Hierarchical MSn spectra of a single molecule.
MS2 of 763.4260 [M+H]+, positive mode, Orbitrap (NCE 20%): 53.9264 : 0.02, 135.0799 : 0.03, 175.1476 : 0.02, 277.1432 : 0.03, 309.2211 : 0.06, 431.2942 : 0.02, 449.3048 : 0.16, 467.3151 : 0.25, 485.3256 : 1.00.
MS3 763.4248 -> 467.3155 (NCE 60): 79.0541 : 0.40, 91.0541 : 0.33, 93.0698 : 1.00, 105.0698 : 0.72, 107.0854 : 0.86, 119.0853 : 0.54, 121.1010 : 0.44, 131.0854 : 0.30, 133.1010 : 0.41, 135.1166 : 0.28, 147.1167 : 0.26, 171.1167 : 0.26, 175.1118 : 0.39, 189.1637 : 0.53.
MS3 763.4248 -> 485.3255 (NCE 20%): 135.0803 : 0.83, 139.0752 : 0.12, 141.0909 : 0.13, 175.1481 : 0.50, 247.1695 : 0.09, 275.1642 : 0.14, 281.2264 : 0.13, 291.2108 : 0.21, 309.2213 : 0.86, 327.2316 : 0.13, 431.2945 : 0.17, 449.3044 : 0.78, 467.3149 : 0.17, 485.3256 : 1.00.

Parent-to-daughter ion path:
C41H63O13+ -(C11H20O9)-> C30H43O4+
C41H63O13+ -(C11H18O8)-> C30H45O5+
Proposed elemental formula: C41H62O13. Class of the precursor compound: Lipids and lipid-like molecules > Steroids and steroid derivatives. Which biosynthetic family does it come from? Terpenoids; Triterpenoids. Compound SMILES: CC(C)C1=CC(=O)C(C)(C2C(O)CC3(C)C4CC=C5C(CCC(OC6OCC(O)C(O)C6OC6OC(C)C(O)C(O)C6O)C5(C)C)C4(C)C(=O)CC23C)O1. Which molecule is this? Picfeltarraenin IA.
